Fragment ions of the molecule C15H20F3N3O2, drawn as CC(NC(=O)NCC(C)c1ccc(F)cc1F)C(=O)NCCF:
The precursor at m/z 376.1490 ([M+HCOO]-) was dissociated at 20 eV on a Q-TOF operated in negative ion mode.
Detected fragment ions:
strong (>30%): 133.078 159.058 267.095 330.143
medium (5-30%): 113.072 139.051 150.072 156.078 310.137
weak (<5%): 176.085 290.131 376.149
